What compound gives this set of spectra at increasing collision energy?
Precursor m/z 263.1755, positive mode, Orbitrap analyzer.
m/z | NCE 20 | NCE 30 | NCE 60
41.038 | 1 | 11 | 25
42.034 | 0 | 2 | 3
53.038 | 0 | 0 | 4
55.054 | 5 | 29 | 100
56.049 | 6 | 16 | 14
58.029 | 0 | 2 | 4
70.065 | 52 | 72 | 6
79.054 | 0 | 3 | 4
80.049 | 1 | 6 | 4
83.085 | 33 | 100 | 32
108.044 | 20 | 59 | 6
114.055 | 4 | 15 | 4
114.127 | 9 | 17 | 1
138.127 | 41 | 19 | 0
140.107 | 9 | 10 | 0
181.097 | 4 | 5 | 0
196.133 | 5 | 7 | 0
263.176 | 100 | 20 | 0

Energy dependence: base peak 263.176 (C15H23N2O2+) at low CE -> 55.054 (C4H7+) at high CE.
adduct: [M+H]+
formula: C15H22N2O2
smiles: CN(CC1CCCC1)C(=O)Cc1cc(C2CC2)no1
